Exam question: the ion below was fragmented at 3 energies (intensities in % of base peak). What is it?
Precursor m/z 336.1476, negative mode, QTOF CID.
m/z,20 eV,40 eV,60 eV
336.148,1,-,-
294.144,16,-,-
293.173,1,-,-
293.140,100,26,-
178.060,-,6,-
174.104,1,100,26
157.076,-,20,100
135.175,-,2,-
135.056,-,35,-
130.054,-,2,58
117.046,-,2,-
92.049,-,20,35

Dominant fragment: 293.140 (C17H17N4O-) at low energy, 157.076 (C10H9N2-) at high energy.
Ion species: [M-H]-
Write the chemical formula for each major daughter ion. 293.140 C17H17N4O-, 174.104 C10H12N3-, 157.076 C10H9N2-, 135.056 C7H7N2O-, 130.054 C8H6N2-, 92.049 C6H6N-
Give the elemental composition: C18H19N5O2
Give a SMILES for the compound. NC(=O)Nc1ccc(C(=O)NCCCc2nc3ccccc3[nH]2)cc1
